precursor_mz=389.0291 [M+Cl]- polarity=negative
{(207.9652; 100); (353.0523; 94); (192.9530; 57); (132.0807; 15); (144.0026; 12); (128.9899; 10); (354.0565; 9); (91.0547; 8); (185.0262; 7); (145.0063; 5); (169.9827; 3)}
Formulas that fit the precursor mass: C9H15F4N2O6P (-1.9 ppm), C16H16ClFN2O2S (-2.3 ppm), C12H17ClF5O2P (+6.3 ppm), C14H7FN8O3 (-8.0 ppm); 145 CHNOPSFCl formulas within 10 ppm. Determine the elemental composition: C16H16ClFN2O2S. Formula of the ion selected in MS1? C16H16Cl2FN2O2S-. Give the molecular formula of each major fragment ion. 353.0523 C16H15ClFN2O2S-; 207.9652 C6H4ClFNO2S-; 192.9530 C6H3ClFO2S-. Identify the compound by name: rac-3-chloro-5-fluoro-N-[(3R,4S)-4-phenylpyrrolidin-3-yl]benzene-1-sulfonamide. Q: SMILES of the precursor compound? O=S(=O)(NC1CNCC1c1ccccc1)c1cc(F)cc(Cl)c1. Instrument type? Bruker timsTOF Pro 2. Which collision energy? 40 eV. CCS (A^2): 256.8.
